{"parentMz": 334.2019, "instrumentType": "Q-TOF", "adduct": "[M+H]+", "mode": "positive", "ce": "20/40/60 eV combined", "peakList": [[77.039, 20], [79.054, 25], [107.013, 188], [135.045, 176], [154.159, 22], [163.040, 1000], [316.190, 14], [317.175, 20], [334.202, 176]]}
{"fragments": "163.040 C9H7O3+; 135.045 C8H7O2+; 107.013 C6H3O2+", "formula": "C19H27NO4", "groups": "amide; alcohol; benzene ring", "smiles": "O=C(NCC(CO)CC1CCCCC1)c1ccc2c(c1)OCCO2"}
